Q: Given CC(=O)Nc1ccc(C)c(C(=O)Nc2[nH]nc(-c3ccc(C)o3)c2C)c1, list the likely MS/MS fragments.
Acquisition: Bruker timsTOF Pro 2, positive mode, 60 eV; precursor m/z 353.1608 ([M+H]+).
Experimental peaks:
strong (>30%): 106.0655 [C7H8N+]
medium (5-30%): 77.0386 [C6H5+] 79.0543 107.0495 148.0764 [C9H10NO+]
weak (<5%): 120.0812 [C8H10N+] 176.0712 [C10H10NO2+]
Collision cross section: 181.1
